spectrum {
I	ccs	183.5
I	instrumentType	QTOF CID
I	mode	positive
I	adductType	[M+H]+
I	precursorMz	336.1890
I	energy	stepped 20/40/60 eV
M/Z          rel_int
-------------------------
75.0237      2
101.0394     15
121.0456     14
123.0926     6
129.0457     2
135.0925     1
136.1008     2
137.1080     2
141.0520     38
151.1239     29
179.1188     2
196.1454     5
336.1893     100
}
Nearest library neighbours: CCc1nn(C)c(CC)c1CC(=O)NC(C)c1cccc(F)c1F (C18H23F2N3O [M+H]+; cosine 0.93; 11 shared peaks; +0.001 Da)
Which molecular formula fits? C18H23F2N3O
What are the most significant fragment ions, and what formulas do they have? 196.1454 C10H18N3O+; 141.0520 C8H7F2+
Deduced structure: c1c(F)ccc(C(C)NC(=O)Cc2c(CC)nn(C)c2CC)c1F
Library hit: 2-(3,5-diethyl-1-methyl-1H-pyrazol-4-yl)-N-[1-(2,4-difluorophenyl)ethyl]acetamide
